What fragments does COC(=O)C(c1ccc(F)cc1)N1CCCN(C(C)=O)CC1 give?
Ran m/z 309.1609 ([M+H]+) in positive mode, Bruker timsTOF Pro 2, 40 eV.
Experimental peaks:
167.0508 <0.06> (C9H8FO2+); 139.0559 <1.00> (C8H8FO+); 111.0609 <0.03> (C7H8F+); 109.0454 <0.14> (C7H6F+)
Ion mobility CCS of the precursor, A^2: 167.7
